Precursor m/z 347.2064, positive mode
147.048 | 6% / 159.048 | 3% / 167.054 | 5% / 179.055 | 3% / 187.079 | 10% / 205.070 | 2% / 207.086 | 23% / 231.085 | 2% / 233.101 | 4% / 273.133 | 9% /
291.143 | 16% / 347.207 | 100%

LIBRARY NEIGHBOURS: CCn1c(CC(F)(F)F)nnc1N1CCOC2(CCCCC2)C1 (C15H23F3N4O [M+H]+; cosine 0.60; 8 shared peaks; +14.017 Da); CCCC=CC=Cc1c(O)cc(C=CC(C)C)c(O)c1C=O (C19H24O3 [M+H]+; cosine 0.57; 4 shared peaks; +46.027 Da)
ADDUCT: [M+H]+
FORMULA: C16H25F3N4O
FRAGMENTS: 291.143 C12H18F3N4O+, 273.133 C12H16F3N4+, 233.101 C9H12F3N4+, 207.086 C7H10F3N4+, 187.079 C7H9F2N4+
GROUPS: morpholine; trifluoromethyl
SMILES: CC(C)Cn1c(CC(F)(F)F)nnc1N1CC(C)OC2(CCC2)C1
NAME: 6-methyl-8-[4-(2-methylpropyl)-5-(2,2,2-trifluoroethyl)-4H-1,2,4-triazol-3-yl]-5-oxa-8-azaspiro[3.5]nonane
INSTRUMENT: Bruker timsTOF Pro 2
COLLISION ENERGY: 20/40/60 eV combined
CCS: 177.5
